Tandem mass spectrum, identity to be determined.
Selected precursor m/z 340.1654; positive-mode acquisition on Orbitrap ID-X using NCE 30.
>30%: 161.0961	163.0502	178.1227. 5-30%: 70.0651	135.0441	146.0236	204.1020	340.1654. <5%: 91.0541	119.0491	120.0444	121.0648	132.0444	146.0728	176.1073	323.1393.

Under [M+H]+, neutral M equals 340.1654 - 1.0073 = 339.1581 Da.
Only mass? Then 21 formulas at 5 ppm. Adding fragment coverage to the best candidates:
C19H21N3O3 -0.5 ppm, 100%
C13H22N7O2P +2.5 ppm, 99%
C16H22FN3O4 -3.9 ppm, 99%
C12H18FN9O2 +4.1 ppm, 99%
Formula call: C19H21N3O3 | -0.5 ppm | RDBE 11
With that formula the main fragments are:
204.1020 C12H14NO2+, loss of C7H8N2O
178.1227 C11H16NO+, loss of C8H6N2O2
163.0502 C8H7N2O2+, loss of C11H15NO
161.0961 C11H13O+, loss of C8H9N3O2
146.0236 C8H4NO2+, loss of C11H18N2O
121.0648 C8H9O+, loss of C11H13N3O2
120.0444 C7H6NO+, loss of C12H16N2O2
119.0491 C8H7O+, loss of C11H15N3O2
70.0651 C4H8N+, loss of C15H14N2O3; pyrrolinium (proline/pyrrolidine immonium)
Substructures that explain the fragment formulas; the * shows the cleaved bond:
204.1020 *C(=O)N1CCC(c2ccc(OC)cc2)C1
178.1227 *N1CCC(c2ccc(OC)cc2)C1
163.0502 *C(=O)Nc1ccc(C(N)=O)cc1
161.0961 *CCC(C*)c1ccc(OC)cc1
Solution: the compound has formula C19H21N3O3 and SMILES COc1ccc(C2CCN(C(=O)Nc3ccc(C(N)=O)cc3)C2)cc1.
